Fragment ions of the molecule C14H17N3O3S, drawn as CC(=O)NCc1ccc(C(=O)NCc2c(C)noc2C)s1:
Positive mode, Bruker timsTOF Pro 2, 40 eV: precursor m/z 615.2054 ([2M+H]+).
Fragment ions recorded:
high [30-100%]: [98.060 182.027]
mid [5-30%]: [110.059]
